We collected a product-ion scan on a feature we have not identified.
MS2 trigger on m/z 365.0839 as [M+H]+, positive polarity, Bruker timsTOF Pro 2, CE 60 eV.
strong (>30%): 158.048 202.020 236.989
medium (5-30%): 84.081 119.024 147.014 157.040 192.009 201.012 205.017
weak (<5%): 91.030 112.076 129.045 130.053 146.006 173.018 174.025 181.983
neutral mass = 364.0761
precursor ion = C16H18ClN4O2S+
fragments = 236.989 C10H6ClN2OS+, 201.012 C10H5N2OS+, 174.025 C9H6N2S+, 157.040 C9H5N2O+, 119.024 C6H3N2O+, 112.076 C6H10NO+, 91.030 C5H3N2+, 84.081 C5H10N+
formula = C16H17ClN4O2S
rdbe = 10
groups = amide; urea; pyridine; thiophene; aryl chloride
smiles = C1(N(C)C(=O)Nc2ccc(-c3ccc(Cl)s3)nc2)CC(C(N)=O)C1
